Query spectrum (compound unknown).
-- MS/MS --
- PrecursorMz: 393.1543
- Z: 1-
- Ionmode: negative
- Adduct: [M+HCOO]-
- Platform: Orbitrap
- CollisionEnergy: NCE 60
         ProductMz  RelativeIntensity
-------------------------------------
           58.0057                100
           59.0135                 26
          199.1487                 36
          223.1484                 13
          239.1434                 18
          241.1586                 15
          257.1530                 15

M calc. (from [M+HCOO]-): 393.1543 - 44.9982 = 348.1561 Da
Tolerance 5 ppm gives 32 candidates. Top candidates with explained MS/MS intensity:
C18H19F3N4 -0.2 ppm, 100%
C13H25N4O5P -0.5 ppm, 100%
C20H25FO2S +0.5 ppm, 100%
C19H24O6 -3.4 ppm, 100%
C23H24OS +3.8 ppm, 100%
Fragment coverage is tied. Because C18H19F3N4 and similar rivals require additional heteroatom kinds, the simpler C19H24O6 is chosen (-3.4 ppm; RDBE 8).
Annotated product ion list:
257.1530 C17H21O2-, loss of C3H4O6
241.1586 C17H21O-, loss of C3H4O7
239.1434 C17H19O-, loss of C3H6O7
223.1484 C17H19-, loss of C3H6O8
199.1487 C15H19-, loss of C5H6O8
59.0135 C2H3O2-, loss of C18H22O6; acetate or sugar cross-ring ion
58.0057 C2H2O2-, loss of C18H23O6
Confirmed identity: Gibberellin A54, C19H24O6, C=C1CC23CC1CCC2C12OC(=O)C(C)(C(O)CC1O)C2C3C(=O)O
Which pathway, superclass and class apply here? Terpenoids > Diterpenoids
Best-documented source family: Nectriaceae
